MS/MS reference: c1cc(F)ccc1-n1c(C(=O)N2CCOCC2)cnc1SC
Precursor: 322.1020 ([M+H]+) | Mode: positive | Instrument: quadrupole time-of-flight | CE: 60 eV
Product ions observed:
122.041:35 134.041:98 135.048:72 153.005:67 162.036:45 166.013:23 168.029:21 192.016:27 193.024:94[C9H6FN2S+] 194.031:38[C9H7FN2S+] 221.019:100[C10H6FN2OS+] 306.072:24[C14H13FN3O2S+]
